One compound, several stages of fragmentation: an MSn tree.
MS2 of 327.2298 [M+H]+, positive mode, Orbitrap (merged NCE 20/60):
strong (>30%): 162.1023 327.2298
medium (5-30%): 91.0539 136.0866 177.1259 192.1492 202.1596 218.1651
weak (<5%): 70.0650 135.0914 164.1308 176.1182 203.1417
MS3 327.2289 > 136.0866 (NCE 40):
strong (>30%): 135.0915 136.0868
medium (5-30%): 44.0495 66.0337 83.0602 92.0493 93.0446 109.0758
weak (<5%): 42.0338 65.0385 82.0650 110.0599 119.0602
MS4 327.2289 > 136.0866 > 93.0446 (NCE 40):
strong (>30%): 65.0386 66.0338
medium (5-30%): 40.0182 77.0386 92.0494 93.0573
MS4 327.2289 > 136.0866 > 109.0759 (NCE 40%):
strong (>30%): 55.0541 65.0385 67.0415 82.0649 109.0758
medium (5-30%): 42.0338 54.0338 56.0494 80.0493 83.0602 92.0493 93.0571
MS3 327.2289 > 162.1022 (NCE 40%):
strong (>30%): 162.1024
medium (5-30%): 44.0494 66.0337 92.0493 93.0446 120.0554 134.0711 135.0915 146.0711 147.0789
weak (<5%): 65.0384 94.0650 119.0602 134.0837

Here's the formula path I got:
C18H27N6+ -(C11H17N3)-> C7H10N3+ -(C2H5N)-> C5H5N2+
C18H27N6+ -(C11H17N3)-> C7H10N3+ -(CHN)-> C6H9N2+
C18H27N6+ -(C9H15N3)-> C9H12N3+
formula	C18H26N6
smiles	Cc1nc(N2CCN(c3ncncc3C)CC2)cc(C(C)(C)C)n1
